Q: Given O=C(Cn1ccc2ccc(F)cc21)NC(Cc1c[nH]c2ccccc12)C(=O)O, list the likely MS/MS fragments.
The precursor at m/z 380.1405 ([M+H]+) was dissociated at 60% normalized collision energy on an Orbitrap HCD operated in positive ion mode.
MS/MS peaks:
115.054/2 = C9H7+
118.065/6 = C8H8N+
128.050/4 = C9H6N+
130.065/88 = C9H8N+
134.060/8
142.065/4 = C10H8N+
144.081/6 = C10H10N+
146.060/8
148.056/100 = C9H7FN+
170.060/13 = C11H8NO+
175.067/2 = C10H8FN2+
232.043/19
287.085/2
